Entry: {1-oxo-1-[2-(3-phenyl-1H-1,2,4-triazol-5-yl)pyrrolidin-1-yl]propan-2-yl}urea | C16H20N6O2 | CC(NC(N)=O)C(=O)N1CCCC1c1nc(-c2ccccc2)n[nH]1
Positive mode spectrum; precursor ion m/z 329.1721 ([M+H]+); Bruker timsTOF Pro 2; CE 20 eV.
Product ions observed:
215.1298 [100%] "C12H15N4+"
286.1669 [45%] "C15H20N5O+"
312.1467 [15%] "C16H18N5O2+"
329.1726 [6%] "C16H21N6O2+"
146.0721 [6%] "C8H8N3+"
